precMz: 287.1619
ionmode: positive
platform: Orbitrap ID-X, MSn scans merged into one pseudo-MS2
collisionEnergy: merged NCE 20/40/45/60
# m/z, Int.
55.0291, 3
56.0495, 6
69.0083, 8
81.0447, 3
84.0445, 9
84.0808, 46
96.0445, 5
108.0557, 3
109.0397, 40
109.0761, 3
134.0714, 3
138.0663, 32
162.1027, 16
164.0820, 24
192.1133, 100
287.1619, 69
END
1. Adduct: [M+H]+
2. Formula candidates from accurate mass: C16H21F3O (+0.6 ppm), C14H18N6O (+1.4 ppm), C13H22F4O2 (-3.4 ppm), C19H20F2 (+4.6 ppm), C13H23ClN4O (-4.9 ppm); 9 CHNOPSFCl formulas within 5 ppm
3. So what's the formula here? C14H18N6O
4. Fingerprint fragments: 84.0808 = tetrahydropyridinium (piperidine type)
5. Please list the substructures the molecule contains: piperidine; pyrimidine
6. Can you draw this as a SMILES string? Cc1cc(=O)[nH]c(N2CCCC(Nc3cnccn3)C2)n1
